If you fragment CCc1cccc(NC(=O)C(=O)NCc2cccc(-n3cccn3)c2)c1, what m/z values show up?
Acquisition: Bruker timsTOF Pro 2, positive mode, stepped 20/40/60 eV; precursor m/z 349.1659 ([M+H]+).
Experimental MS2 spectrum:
157.0767 -- 1.00
349.1660 -- 0.20
130.0657 -- 0.13
89.0387 -- 0.08
156.0688 -- 0.07
103.0545 -- 0.06
128.0581 -- 0.03
117.0577 -- 0.03
Ion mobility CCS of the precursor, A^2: 189.2
